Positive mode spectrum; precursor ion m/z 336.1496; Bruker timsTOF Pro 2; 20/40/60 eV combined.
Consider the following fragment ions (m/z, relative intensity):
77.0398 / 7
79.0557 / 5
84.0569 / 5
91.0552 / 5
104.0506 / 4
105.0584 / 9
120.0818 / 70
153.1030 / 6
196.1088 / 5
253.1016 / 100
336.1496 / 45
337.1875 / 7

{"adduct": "[M+H]+", "precursor_ion": "C15H22N5O2S+", "fragments": "253.1016 C12H17N2O2S+; 120.0818 C8H10N+; 105.0584 C7H7N+", "formula": "C15H21N5O2S", "rdbe": "8", "smiles": "CN(C)c1cccc(S(=O)(=O)N2CCCC2c2nncn2C)c1", "name": "N,N-dimethyl-3-{[2-(4-methyl-4H-1,2,4-triazol-3-yl)pyrrolidin-1-yl]sulfonyl}aniline"}
